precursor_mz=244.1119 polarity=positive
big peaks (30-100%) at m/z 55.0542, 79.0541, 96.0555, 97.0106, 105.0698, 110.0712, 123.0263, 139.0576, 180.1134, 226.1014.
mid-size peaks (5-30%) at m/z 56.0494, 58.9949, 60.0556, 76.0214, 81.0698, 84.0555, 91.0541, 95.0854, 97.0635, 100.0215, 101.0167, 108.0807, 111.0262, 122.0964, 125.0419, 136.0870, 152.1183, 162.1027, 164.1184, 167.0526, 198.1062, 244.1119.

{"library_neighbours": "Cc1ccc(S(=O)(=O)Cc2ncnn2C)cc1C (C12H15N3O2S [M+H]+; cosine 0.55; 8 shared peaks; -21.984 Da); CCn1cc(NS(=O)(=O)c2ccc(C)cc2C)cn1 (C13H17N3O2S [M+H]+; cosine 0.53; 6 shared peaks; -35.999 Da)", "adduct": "[M+H]+", "formula": "C10H17N3O2S", "class": "Biotin and derivatives", "name": "5-[(3aS,4S,6aR)-2-imino-1,3,3a,4,6,6a-hexahydrothieno[3,4-d]imidazol-4-yl]pentanoic acid", "smiles": "C(CCCC1SCC2NC(N)=NC21)C(=O)O", "instrument": "Orbitrap ID-X", "collision_energy": "NCE 60%"}
